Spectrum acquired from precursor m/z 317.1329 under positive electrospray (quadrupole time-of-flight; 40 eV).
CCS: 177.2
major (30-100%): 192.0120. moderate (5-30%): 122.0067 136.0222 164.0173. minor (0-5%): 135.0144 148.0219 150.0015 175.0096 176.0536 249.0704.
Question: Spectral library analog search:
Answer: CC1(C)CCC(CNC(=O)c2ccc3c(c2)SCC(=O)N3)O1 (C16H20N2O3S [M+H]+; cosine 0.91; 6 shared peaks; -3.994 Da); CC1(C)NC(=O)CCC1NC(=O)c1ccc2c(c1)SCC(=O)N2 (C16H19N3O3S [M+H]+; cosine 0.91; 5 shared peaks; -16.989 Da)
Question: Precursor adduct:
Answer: [M+H]+
Question: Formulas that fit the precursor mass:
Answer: C14H18F6O (-1.8 ppm), C15H14F2N6 (+2.6 ppm), C14H19ClF2N4 (-3.2 ppm), C17H20N2O2S (+3.4 ppm), C16H22ClFO3 (+4.7 ppm); 52 CHNOPSFCl formulas within 10 ppm
Question: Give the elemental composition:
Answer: C17H20N2O2S
Question: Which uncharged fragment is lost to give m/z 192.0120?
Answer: C8H15N
Question: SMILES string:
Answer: CC(C1CC1)N(C(=O)c1ccc2c(c1)SCC(=O)N2)C1CC1
